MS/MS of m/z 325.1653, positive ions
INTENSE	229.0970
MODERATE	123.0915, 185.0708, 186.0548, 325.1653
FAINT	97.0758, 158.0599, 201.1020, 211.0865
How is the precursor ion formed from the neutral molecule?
[M+H]+
Identify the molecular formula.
C18H20N4O2
Assigned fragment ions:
229.0970 C13H13N2O2+, 186.0548 C11H8NO2+, 185.0708 C11H9N2O+, 123.0915 C7H11N2+, 97.0758 C5H9N2+
What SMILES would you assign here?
COc1ccc2nccc(C(=O)NCCn3nc(C)cc3C)c2c1
Instrument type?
Orbitrap ID-X
Which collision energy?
NCE 30
